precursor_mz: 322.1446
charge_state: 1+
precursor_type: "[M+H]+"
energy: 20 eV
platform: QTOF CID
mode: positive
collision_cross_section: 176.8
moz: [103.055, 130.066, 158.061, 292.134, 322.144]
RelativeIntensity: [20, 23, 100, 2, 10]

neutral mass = 321.1365
formula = C20H19NO3
fragments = 158.061 C10H8NO+; 130.066 C9H8N+; 103.055 C8H7+
smiles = c1ccc(-c2nc(COc3ccc(C4CCOC4)cc3)co2)cc1
